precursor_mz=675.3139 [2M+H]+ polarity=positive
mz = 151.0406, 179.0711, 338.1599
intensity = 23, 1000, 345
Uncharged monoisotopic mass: 337.1525. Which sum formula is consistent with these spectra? C17H23NO6. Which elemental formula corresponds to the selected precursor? C34H47N2O12+. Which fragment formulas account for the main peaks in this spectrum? 338.1599 C17H24NO6+; 179.0711 C10H11O3+. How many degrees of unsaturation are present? 7. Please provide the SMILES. CCOc1cc(C(=O)N(CC(=O)O)C2CCOCC2)ccc1OC. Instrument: Bruker timsTOF Pro 2. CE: stepped 20/40/60 eV. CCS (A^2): 256.4.
